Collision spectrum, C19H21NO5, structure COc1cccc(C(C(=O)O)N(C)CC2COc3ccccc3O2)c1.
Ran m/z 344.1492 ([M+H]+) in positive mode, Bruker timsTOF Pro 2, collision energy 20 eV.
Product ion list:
109.065:4 137.060:2 165.055:56 178.087:4 180.102:38 298.144:26 300.160:3 344.150:100
